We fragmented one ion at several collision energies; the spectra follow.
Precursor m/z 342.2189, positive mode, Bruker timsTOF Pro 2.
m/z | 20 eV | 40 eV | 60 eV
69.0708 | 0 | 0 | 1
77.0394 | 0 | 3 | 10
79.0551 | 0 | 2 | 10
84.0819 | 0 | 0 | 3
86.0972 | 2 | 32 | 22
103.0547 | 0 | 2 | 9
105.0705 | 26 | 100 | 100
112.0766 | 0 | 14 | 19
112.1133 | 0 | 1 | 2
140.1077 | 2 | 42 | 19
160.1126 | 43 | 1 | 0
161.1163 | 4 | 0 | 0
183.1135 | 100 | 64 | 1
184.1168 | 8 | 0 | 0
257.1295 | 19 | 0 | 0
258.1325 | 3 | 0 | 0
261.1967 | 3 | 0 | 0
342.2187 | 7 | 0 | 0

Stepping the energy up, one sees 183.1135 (C9H15N2O2+) lose its lead to 105.0705 (C8H9+).
{"adduct": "[M+H]+", "fragments": "257.1295 C15H17N2O2+, 183.1135 C9H15N2O2+, 160.1126 C11H14N+, 140.1077 C8H14NO+, 112.0766 C6H10NO+, 105.0705 C8H9+, 86.0972 C5H12N+, 79.0551 C6H7+", "formula": "C20H27N3O2", "smiles": "C#CCN(Cc1ccc(C)cc1)C(=O)NCCC(=O)N1CCCCC1"}
